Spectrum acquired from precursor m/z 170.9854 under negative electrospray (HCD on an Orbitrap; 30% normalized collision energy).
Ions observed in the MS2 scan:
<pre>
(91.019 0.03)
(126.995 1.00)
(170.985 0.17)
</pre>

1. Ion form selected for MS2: [M-H]-
2. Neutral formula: C7H5ClO3
3. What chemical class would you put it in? Benzene and substituted derivatives / Benzoic acids and derivatives
4. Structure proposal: O=C(O)c1ccc(Cl)cc1O
5. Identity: 4-Chlorosalicylic acid
